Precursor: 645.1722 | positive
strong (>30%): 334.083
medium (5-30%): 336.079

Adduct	[2M+Na]+
Formula	C15H18ClNO4
Instrument	Bruker timsTOF Pro 2
Collision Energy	40 eV
Ccs	230.5
